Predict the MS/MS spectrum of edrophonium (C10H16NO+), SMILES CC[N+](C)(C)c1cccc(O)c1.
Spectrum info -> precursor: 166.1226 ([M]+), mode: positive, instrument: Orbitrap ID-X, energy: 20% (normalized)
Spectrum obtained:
- > 30 %: 166.123 [C10H16NO+]
- 5–30 %: 137.083 [C8H11NO+] / 138.091 [C8H12NO+]
- ≤ 5 %: 136.076 [C8H10NO+]
